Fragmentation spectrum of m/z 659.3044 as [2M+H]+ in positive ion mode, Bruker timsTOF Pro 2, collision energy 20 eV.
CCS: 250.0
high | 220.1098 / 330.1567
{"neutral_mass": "329.1488", "formula": "C16H19N5O3", "fragments": "330.1567 C16H20N5O3+; 220.1098 C11H14N3O2+", "smiles": "CN1CCN(C(=O)c2cncc(O)c2)CC1c1nc(C2CC2)no1"}
